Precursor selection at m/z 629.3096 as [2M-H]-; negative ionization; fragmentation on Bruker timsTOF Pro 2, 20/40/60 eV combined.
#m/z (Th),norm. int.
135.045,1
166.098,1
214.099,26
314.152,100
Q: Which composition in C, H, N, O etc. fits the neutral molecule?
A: C17H21N3O3
Q: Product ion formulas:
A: 314.152 C17H20N3O3-, 214.099 C12H12N3O-
Q: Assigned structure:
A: CC(C)(C)n1cc(C(=O)NCCc2ccc(C(=O)O)cc2)cn1
